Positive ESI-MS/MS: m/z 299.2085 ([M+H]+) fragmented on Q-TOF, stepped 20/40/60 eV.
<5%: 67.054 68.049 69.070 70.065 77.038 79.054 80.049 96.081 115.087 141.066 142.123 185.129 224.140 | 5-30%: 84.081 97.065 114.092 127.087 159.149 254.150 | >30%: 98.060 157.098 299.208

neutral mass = 298.2005
precursor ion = C14H27N4O3+
fragments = 254.150 C12H20N3O3+; 159.149 C8H19N2O+; 157.098 C7H13N2O2+; 98.060 C5H8NO+; 97.065 C6H9O+
neutral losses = C2H7N (dimethylamine or ethylamine) to 254.150
diagnostic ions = 70.065 = pyrrolinium (proline/pyrrolidine immonium)
formula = C14H26N4O3
rdbe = 4
groups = lactam, tertiary amine, urea
smiles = C1CC(CNC(=O)NC2CC(=O)N(C)C2)(N(C)C)CCO1
